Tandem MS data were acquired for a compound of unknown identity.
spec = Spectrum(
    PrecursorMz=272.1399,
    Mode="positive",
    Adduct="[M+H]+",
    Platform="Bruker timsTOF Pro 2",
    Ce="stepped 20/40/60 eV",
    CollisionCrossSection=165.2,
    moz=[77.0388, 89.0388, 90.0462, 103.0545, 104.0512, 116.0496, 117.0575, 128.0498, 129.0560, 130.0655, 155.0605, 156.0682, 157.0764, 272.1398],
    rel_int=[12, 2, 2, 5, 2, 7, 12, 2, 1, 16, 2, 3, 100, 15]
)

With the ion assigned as [M+H]+, the free molecule has mass 272.1399 - 1.0073 = 271.1326.
With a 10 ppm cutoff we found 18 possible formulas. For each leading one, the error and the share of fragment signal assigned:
C8H17N9S -0.5 ppm, 23%
C15H17N3O2 +2.0 ppm, 97%
C8H14FN9O +7.7 ppm, 99%
Fragment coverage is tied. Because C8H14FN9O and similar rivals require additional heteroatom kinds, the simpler C15H17N3O2 is chosen (+2.0 ppm; RDBE 9).
Assign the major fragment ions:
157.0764 C10H9N2+, loss of C5H9NO2
77.0388 C6H5+, loss of C9H13N3O2; phenyl
Substructures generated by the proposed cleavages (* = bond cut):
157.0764 *Cc1ccn(-c2ccccc2)n1
77.0388 *c1ccccc1
Spectrum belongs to 1-[(1-phenyl-1H-pyrazol-3-yl)methyl]pyrrolidine-3-carboxylic acid (C15H17N3O2); structure given as c1ccccc1-n1ccc(CN2CCC(C(=O)O)C2)n1.
No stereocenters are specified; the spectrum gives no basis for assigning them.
